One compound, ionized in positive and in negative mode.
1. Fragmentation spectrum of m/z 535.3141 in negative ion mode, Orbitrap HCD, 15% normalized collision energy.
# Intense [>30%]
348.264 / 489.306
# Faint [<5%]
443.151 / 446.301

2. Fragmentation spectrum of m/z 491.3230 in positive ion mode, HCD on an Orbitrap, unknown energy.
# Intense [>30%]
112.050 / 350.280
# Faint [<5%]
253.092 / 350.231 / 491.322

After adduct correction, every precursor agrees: 490.3159 from 535.3141 as [M+HCOO]-, 490.3157 from 491.3230 as [M+H]+.
1. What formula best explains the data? C26H42N4O5
2. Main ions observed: from the [M+HCOO]- precursor, 489.306 C26H41N4O5-
3. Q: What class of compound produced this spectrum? Nucleosides, nucleotides, and analogues > Pyrimidine nucleosides > Pyrimidine 2-deoxyribonucleosides
4. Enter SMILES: CCCCCCCCCCCCCCCC(=O)Nc1ccn(C2OC(CO)C(O)C2C#N)c(=O)n1
5. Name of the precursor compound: Sapacitabine
